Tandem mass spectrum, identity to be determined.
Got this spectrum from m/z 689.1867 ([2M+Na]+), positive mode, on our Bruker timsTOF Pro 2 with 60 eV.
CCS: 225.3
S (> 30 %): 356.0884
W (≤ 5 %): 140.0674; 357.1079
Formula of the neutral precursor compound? C15H15F4NO3
Molecular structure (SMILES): O=C(N1CCCC1c1cccc2c1OCCO2)C(F)(F)C(F)F
